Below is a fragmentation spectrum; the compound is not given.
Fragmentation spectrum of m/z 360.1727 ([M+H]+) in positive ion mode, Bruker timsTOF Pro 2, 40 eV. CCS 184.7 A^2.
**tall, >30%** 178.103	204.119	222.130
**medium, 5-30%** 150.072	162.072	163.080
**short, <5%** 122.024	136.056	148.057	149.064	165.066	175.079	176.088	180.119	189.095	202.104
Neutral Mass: 359.1645
Precursor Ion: C19H23FN3O3+
Fragments: 222.130 C13H17FNO+, 204.119 C13H15FN+, 178.103 C11H13FN+
Formula: C19H22FN3O3
Rdbe: 10
Groups: amide; phenol; alcohol; aniline nitrogen; benzene ring; pyridine; piperidine
Smiles: CC(NC(=O)c1ncccc1O)c1cc(F)ccc1N1CCC(O)CC1
